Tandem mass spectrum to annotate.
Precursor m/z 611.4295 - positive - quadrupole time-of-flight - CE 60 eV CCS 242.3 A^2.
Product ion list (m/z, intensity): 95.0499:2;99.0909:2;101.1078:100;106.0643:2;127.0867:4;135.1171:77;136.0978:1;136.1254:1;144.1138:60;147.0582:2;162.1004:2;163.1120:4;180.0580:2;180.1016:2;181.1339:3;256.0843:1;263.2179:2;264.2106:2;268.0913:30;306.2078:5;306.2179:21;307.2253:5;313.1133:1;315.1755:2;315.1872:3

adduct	[2M+H]+
formula	C17H27N3O2
smiles	NC(=O)N1CCCN(C(=O)C2C3CC4CC(C3)CC2C4)CC1
